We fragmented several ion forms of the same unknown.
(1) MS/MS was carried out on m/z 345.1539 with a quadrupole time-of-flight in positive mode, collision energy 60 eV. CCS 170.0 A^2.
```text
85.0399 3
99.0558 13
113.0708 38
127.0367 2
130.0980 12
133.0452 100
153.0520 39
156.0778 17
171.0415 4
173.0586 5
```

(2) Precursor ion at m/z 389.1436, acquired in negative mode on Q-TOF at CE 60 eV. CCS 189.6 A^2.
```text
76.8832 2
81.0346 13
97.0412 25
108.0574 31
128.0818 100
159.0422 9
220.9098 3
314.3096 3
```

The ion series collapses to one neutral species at 344.1466 from 345.1539 as [M+H]+, 344.1454 from 389.1436 as [M+HCOO]-.
Formula: C15H19F3N4O2
Fragments: from the [M+HCOO]- precursor, 159.0422 C8H6F3-; 128.0818 C5H10N3O-; 97.0412 C4H5N2O-
Smiles: CNC(=O)NC1CN(C(=O)NCCc2ccc(C(F)(F)F)cc2)C1
